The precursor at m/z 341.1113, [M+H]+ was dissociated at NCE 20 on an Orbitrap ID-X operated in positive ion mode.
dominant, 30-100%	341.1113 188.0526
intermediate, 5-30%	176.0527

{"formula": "C19H17FN2OS", "fragments": "188.0526 C11H10NS+; 176.0527 C10H10NS+", "smiles": "Cc1csc(-c2ccc(CNC(=O)Cc3cccc(F)c3)cc2)n1", "name": "2-(3-FLUOROPHENYL)-N-{[4-(4-METHYL-1,3-THIAZOL-2-YL)PHENYL]METHYL}ACETAMIDE"}
